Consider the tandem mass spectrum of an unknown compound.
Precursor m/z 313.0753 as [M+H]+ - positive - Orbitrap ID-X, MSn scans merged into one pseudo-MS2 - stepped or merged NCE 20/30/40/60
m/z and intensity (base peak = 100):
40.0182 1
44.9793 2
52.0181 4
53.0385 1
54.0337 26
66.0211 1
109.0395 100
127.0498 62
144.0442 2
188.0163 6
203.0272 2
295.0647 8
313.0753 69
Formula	C15H12N4O2S
Smiles	Cn1ccc(C(=O)Nc2nc3c(s2)COc2ccccc2-3)n1
